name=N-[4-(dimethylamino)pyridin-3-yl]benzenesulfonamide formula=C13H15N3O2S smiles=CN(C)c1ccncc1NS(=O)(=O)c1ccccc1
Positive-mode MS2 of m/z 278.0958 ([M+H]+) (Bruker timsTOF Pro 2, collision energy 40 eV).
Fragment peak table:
- s, >30%: 108.069 122.072
- m, 5-30%: 80.050 95.061
- w, <5%: 93.046 94.053 107.061 137.095
